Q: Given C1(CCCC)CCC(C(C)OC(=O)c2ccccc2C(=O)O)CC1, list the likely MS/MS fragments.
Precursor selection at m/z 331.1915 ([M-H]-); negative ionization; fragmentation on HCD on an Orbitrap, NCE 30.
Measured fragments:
tall (30-100%)	121.029 [C7H5O2-]; 148.052 [C9H8O2-]; 181.159 [C12H21O-]
medium (5-30%)	119.050 [C8H7O-]; 147.008 [C8H3O3-]; 165.018 [C8H5O4-]; 167.143 [C11H19O-]; 183.174 [C12H23O-]; 331.190 [C20H27O4-]
short (0-5%)	149.060 [C9H9O2-]; 243.174 [C17H23O-]; 287.201 [C19H27O2-]
